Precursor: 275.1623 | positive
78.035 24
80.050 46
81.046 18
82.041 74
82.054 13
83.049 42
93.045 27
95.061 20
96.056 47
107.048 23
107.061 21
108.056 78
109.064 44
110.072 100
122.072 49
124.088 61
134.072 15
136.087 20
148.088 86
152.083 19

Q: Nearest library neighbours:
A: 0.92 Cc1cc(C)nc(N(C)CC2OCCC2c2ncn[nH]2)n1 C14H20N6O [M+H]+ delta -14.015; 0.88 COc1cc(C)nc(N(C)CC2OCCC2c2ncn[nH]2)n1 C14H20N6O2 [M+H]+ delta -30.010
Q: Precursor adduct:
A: [M+H]+
Q: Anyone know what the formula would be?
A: C13H18N6O
Q: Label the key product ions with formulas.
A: 148.088 C8H10N3+; 124.088 C6H10N3+; 122.072 C6H8N3+; 110.072 C5H8N3+; 108.056 C5H6N3+; 96.056 C4H6N3+; 82.041 C3H4N3+; 80.050 C5H6N+
Q: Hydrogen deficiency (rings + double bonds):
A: 8
Q: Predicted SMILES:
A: C1(CN(C)c2nccc(C)n2)OCCC1c1ncn[nH]1
Q: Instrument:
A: Bruker timsTOF Pro 2
Q: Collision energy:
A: 60 eV
Q: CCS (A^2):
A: 160.5
